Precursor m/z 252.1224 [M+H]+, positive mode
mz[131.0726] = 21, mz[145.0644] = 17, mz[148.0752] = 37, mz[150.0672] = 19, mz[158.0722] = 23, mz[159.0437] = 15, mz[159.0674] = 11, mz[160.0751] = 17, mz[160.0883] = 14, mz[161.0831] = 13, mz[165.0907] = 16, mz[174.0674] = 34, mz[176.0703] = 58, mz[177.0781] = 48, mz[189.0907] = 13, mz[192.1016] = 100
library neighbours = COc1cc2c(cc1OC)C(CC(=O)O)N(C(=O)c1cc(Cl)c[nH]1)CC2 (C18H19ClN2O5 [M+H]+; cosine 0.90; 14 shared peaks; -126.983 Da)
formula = C13H17NO4
precursor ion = C13H18NO4+
fragments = 192.1016 C11H14NO2+; 177.0781 C10H11NO2+; 176.0703 C10H10NO2+; 174.0674 C11H10O2+; 158.0722 C11H10O+; 150.0672 C9H10O2+; 148.0752 C9H10NO+; 131.0726 C9H9N+
class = Organoheterocyclic compounds > Tetrahydroisoquinolines
smiles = c1c2c(cc(OC)c1OC)C(CC(=O)O)NCC2
instrument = Orbitrap ID-X
collision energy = 60% (normalized)
